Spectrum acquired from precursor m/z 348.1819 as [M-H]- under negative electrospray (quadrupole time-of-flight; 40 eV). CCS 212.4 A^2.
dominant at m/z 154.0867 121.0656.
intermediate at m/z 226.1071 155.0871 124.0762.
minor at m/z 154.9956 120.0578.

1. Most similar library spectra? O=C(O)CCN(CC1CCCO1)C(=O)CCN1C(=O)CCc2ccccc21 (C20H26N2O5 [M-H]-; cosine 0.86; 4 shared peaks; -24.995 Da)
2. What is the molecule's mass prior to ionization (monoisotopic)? 349.1889
3. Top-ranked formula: C19H27NO5
4. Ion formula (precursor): C19H26NO5-
5. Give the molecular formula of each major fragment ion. 226.1071 C11H16NO4-; 154.0867 C8H12NO2-; 124.0762 C7H10NO-; 121.0656 C8H9O-; 120.0578 C8H8O-
6. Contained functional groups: carboxylic acid, amide, benzene ring
7. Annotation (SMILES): Cc1cccc(OCCC(=O)N(CCC(=O)O)C2CCOCC2)c1C
